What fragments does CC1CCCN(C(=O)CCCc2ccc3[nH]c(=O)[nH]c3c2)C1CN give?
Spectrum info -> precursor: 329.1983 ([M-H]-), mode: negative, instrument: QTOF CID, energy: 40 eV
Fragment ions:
strong (>30%): 146.049 [C8H6N2O-] 159.056 [C9H7N2O-] 329.198 [C18H25N4O2-]
medium (5-30%): 147.059 169.135 [C9H17N2O-] 173.073 [C10H9N2O-]
weak (<5%): 283.165
